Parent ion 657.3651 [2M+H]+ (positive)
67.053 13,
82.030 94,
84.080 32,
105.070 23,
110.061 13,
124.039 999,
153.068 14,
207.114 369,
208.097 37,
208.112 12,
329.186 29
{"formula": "C19H24N2O3", "diagnostic_ions": "84.080 = tetrahydropyridinium (piperidine type)", "name": "1-(3,5-dimethyl-1,2-oxazole-4-carbonyl)-4-(2,5-dimethylphenoxy)piperidine", "smiles": "Cc1ccc(C)c(OC2CCN(C(=O)c3c(C)noc3C)CC2)c1", "instrument": "Bruker timsTOF Pro 2", "collision_energy": "60 eV", "ccs": "277.4"}
